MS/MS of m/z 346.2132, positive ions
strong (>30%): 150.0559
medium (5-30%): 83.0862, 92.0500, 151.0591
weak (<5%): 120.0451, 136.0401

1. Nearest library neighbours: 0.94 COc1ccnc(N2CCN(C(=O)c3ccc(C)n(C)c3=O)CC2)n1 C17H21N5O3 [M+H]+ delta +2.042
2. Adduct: [M+H]+
3. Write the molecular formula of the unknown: C19H27N3O3
4. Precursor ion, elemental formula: C19H28N3O3+
5. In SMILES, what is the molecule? COc1nc(C)ccc1C(=O)N1CCN(C(=O)C2CCCCC2)CC1
6. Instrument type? Bruker timsTOF Pro 2
7. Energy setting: 40 eV
8. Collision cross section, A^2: 191.4
